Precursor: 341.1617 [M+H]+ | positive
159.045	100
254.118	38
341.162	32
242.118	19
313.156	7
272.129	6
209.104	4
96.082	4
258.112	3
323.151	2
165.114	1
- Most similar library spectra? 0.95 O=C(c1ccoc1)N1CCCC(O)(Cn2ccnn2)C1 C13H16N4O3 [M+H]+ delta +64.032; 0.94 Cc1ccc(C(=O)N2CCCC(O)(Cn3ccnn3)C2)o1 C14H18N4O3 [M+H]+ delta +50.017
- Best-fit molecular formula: C18H20N4O3
- Inferred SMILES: Cc1ccc2oc(C(=O)N3CCCC(O)(Cn4ccnn4)C3)cc2c1
- Which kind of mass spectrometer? Bruker timsTOF Pro 2
- Which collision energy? 20 eV
- Collision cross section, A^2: 182.6
